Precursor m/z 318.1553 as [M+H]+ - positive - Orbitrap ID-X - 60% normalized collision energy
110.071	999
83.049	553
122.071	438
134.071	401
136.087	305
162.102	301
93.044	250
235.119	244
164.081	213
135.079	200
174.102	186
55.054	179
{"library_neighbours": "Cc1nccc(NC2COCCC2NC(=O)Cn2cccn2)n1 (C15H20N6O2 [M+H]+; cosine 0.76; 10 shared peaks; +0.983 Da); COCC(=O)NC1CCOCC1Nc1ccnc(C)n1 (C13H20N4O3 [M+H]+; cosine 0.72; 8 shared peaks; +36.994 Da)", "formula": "C15H19N5O3", "fragments": "122.071 C6H8N3+; 110.071 C5H8N3+; 83.049 C5H7O+", "groups": "amide; pyrimidine", "smiles": "c1c(C(=O)NC2CCOCC2Nc2ccnc(C)n2)noc1C", "name": "5-methyl-N-[(3S,4S)-3-[(2-methylpyrimidin-4-yl)amino]oxan-4-yl]-1,2-oxazole-3-carboxamide"}
